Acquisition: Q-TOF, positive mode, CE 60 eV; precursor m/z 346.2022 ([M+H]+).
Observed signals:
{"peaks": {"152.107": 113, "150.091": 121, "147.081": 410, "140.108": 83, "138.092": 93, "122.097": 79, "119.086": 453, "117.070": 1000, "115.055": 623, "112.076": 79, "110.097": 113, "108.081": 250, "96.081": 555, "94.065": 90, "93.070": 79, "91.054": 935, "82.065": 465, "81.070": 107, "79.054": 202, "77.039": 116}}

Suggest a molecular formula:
C20H27NO4
Give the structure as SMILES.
O=C(COc1ccc2c(c1)CCC2)N1CCC2(CC1)CC(O)CCO2
